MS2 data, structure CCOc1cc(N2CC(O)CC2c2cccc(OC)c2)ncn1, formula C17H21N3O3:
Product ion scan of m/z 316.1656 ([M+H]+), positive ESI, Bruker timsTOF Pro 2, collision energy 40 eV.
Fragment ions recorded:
abundant (30-100%): [154.0619	144.0576	288.1346	159.0811]
less abundant (5-30%): [183.0686	226.0868	110.0241	112.0507	198.0922	316.1649	82.0289	211.0629]
